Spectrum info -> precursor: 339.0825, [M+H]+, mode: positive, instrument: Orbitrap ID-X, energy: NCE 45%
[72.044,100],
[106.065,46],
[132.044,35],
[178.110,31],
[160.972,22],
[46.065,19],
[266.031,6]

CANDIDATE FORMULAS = C18H14F4S (0.0 ppm), C10H11ClN10O2 (-0.8 ppm), C15H18N2O3S2 (-2.0 ppm), C15H10N6O4 (-3.3 ppm), C11H21ClF2O5S (-4.2 ppm); 54 CHNOPSFCl formulas within 5 ppm
FORMULA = C15H18N2O3S2
SMILES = c1cc(NS(=O)(=O)c2ccc(C)s2)ccc1CC(=O)N(C)C
